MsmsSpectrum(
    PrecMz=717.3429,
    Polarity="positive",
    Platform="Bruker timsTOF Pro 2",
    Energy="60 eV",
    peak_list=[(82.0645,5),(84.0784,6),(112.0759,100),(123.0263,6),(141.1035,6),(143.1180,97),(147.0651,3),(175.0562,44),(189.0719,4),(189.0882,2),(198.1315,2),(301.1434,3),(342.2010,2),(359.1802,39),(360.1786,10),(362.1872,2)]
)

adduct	[2M+H]+
formula	C20H23FN2O3
fragments	143.1180 C7H15N2O+, 141.1035 C7H13N2O+, 112.0759 C6H10NO+
rdbe	10
groups	amide; benzene ring; piperidine; furan; aryl fluoride
smiles	CNC(=O)C1CCN(C(=O)CCc2ccc(-c3ccccc3F)o2)CC1
name	1-{3-[5-(2-fluorophenyl)furan-2-yl]propanoyl}-N-methylpiperidine-4-carboxamide
